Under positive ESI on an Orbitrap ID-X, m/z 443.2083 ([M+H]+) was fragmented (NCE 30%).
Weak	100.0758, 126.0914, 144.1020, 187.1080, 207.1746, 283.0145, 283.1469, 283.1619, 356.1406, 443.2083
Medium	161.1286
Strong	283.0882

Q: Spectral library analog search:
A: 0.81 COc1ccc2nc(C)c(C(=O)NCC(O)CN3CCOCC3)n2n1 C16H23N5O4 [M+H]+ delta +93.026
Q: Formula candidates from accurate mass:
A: C23H35FO3S2 (-0.3 ppm), C23H27FN4O4 (-1.4 ppm), C20H33F3O5S (+2.1 ppm); 78 CHNOPSFCl formulas within 5 ppm
Q: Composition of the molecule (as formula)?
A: C23H27FN4O4
Q: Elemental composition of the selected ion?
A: C23H28FN4O4+
Q: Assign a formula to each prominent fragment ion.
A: 283.0882 C16H12FN2O2+, 161.1286 C7H17N2O2+
Q: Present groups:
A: amide, lactam, alcohol, tertiary amine, benzene ring, morpholine, aryl fluoride
Q: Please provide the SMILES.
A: Cc1[nH]c(C=C2C(=O)Nc3ccc(F)cc32)c(C)c1C(=O)NCC(O)CN1CCOCC1
